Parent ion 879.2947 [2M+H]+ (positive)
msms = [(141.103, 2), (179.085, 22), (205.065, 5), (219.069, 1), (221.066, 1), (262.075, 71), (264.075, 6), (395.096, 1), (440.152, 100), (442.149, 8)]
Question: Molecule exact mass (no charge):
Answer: 439.1445
Question: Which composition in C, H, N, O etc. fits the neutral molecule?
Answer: C19H26ClN5O3S
Question: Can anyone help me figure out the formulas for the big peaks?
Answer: 179.085 C6H15N2O2S+
Question: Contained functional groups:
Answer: sulfonamide; urea; benzene ring; pyrrolidine; pyrazole; aryl chloride
Question: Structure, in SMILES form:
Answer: CCNS(=O)(=O)C1CCN(C(=O)Nc2cnn(-c3ccccc3Cl)c2C(C)C)C1
Question: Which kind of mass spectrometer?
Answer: Bruker timsTOF Pro 2
Question: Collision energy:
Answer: 60 eV
Question: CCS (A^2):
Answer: 284.8
